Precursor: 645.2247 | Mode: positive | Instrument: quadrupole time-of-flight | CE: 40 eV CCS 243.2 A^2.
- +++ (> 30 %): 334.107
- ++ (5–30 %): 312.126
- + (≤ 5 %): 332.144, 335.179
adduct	[2M+Na]+
neutral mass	311.1182
formula	C16H14FN5O
